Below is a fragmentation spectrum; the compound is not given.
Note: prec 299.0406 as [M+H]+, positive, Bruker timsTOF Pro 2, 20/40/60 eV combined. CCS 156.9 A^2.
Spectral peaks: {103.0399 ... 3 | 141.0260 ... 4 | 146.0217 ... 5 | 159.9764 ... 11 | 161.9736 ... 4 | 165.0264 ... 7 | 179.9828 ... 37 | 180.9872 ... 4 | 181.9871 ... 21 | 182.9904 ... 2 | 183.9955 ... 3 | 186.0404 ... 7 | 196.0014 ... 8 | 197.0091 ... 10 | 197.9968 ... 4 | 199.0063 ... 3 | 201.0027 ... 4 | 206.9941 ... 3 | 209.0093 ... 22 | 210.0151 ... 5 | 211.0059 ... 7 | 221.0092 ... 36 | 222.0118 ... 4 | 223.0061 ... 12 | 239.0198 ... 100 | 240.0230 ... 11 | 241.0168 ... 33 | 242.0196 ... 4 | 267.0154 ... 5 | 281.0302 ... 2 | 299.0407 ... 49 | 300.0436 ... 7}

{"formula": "C10H10ClF3N2O3", "name": "methyl 3-{[3-chloro-5-(trifluoromethyl)pyridin-2-yl]amino}-2-hydroxypropanoate", "smiles": "COC(=O)C(O)CNc1ncc(C(F)(F)F)cc1Cl"}
